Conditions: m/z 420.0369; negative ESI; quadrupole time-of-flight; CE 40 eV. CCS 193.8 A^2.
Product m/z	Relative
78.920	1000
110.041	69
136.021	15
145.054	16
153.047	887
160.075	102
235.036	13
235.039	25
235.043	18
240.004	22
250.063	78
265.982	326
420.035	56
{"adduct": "[M-H]-", "neutral_mass": "421.0437", "formula": "C18H17BrFN3O3", "smiles": "O=C(N)c1cc(NC(=O)CN(C)C(=O)c2cc(Br)ccc2C)ccc1F", "name": "5-{2-[1-(5-bromo-2-methylphenyl)-N-methylformamido]acetamido}-2-fluorobenzamide"}
